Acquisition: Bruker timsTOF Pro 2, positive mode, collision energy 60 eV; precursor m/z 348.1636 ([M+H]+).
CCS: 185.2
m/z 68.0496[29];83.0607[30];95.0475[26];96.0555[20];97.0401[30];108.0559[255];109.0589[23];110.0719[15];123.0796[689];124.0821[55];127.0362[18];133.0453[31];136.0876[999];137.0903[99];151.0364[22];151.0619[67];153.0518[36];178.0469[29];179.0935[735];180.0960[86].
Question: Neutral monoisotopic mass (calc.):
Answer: 347.1558
Question: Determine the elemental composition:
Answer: C17H19F2N5O
Question: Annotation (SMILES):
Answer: O=C(NCCc1nnc2n1CCC2)N1CCc2c(F)cc(F)cc2C1
